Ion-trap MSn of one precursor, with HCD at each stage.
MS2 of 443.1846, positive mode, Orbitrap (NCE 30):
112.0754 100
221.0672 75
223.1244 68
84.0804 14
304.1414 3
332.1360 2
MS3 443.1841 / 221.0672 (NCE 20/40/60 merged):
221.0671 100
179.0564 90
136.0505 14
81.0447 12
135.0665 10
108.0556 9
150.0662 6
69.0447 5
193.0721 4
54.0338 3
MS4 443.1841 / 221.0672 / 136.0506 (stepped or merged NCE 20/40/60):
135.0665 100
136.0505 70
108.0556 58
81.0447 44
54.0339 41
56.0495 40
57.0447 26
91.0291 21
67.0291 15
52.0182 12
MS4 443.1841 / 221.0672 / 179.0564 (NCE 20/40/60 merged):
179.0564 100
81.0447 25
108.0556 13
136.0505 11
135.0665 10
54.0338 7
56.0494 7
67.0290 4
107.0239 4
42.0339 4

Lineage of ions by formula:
C21H24FN6O4+, minus C12H15FN2O gives C9H9N4O3+, minus C2H2O gives C7H7N4O2+
Adduct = [M+H]+
Formula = C21H23FN6O4
Smiles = Cn1c(=O)[nH]c(=O)c2[nH]c(CCC(=O)N3CCC(C(=O)Nc4cccc(F)c4)CC3)nc21
